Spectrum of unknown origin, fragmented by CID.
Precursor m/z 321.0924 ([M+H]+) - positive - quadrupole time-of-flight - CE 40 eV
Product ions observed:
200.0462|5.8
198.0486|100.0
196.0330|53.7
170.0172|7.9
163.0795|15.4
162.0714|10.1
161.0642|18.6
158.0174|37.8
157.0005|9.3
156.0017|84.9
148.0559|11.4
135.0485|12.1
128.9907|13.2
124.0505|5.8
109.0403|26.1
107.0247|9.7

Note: [M+H]+ assumed; M = 321.0924 - 1.0073 = 320.0851 Da.
Accurate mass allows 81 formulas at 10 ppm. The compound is C15H14ClFN4O (+3.5 ppm, 10 rings plus double bonds).
Subformula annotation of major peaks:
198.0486 C10H10ClFN+, loss of C5H5N3O
196.0330 C10H8ClFN+, loss of C5H7N3O
163.0795 C10H10FN+, loss of C5H5ClN3O
161.0642 C10H8FN+, loss of C5H7ClN3O
158.0174 C7H6ClFN+, loss of C8H9N3O
156.0017 C7H4ClFN+, loss of C8H11N3O
135.0485 C8H6FN+, loss of C7H9ClN3O
128.9907 C6H3ClF+, loss of C9H12N4O
109.0403 C5H5N2O+, loss of C10H10ClFN2
Substructure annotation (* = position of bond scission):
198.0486 *C1CCN(c2ccc(F)c(Cl)c2)C1
196.0330 *C1CCN(c2ccc(F)c(Cl)c2)C1
163.0795 *c1cc(N2CCC(*)C2)ccc1F
161.0642 *c1cc(N2CCC(*)C2)ccc1F
Final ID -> O=C(NC1CCN(c2ccc(F)c(Cl)c2)C1)c1ccnnc1 | C15H14ClFN4O
